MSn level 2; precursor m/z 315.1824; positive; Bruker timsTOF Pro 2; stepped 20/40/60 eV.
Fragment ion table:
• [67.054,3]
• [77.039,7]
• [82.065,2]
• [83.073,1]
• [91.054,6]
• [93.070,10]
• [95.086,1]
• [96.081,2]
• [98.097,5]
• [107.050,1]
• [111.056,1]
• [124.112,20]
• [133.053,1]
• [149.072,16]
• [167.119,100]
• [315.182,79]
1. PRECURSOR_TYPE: [M+H]+
2. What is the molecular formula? C17H22N4O2
3. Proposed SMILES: N1(C)C2CCC1CC(Nc1nnc(-c3ccc(OC)cc3)o1)C2
4. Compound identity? N-[5-(4-methoxyphenyl)-1,3,4-oxadiazol-2-yl]-8-methyl-8-azabicyclo[3.2.1]octan-3-amine
